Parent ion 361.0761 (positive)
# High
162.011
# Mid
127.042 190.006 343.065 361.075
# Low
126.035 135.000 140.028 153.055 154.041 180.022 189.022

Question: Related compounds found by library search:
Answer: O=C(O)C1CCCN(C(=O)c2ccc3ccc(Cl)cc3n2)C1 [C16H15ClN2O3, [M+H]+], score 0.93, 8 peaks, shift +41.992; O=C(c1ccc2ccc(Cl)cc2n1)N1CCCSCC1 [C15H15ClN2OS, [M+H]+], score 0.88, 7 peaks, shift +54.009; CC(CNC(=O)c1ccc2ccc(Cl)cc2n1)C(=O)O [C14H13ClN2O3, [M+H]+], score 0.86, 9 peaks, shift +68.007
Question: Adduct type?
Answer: [M+H]+
Question: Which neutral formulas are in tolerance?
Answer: C17H6F2N8 (+1.3 ppm), C18H14ClFN2O3 (+3.1 ppm), C8H12ClF3N8O3 (+4.2 ppm), C13H14F2N4O4S (-4.3 ppm), C16H8N8O3 (-8.6 ppm); 141 CHNOPSFCl formulas within 10 ppm
Question: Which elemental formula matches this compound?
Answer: C18H14ClFN2O3
Question: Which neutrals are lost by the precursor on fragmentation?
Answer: H2O (water) to 343.065
Question: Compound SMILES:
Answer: N(C(=O)c1ccc2ccc(Cl)cc2n1)c1cc(OC)c(OC)cc1F
Question: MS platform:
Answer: Bruker timsTOF Pro 2
Question: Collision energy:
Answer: stepped 20/40/60 eV
Question: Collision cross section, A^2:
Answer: 185.2
